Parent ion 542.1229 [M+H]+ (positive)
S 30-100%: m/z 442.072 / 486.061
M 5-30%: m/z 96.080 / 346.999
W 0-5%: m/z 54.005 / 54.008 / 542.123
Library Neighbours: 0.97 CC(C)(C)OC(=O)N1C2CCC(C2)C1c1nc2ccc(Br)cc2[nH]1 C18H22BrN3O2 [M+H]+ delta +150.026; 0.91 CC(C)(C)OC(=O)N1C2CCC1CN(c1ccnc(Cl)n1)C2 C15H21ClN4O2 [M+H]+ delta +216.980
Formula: C27H26BrF2N3O2
Fragments: 442.072 C22H19BrF2N3+, 346.999 C16H10BrF2N2+, 96.080 C6H10N+
Neutral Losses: C5H8O2 (a Boc group, as isobutene + CO2) to 442.072
Smiles: C1(c2ncc(-c3ccc4c(c3)C(F)(F)c3cc(Br)ccc3-4)[nH]2)CC2(CC2)CN1C(=O)OC(C)(C)C
Instrument: Orbitrap ID-X
Collision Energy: 20% (normalized)
